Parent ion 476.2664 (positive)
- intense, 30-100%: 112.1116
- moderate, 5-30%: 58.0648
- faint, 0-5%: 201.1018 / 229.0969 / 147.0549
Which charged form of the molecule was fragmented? [M+H]+
Monoisotopic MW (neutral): 475.2583
Which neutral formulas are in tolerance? C22H42ClF3NO2P (-0.5 ppm), C27H33N5O3 (+1.6 ppm), C25H30FN9 (-3.6 ppm); 62 CHNOPSFCl formulas within 5 ppm
Deduce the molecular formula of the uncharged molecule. C27H33N5O3
Top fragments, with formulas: 201.1018 C12H13N2O+; 112.1116 C7H14N+; 58.0648 C3H8N+
Structure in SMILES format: O=C(CN1CCCCCC1)Nc1cccc(NC(=O)C2CCN(c3nc4ccccc4o3)CC2)c1
MS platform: Orbitrap ID-X
CE: NCE 45
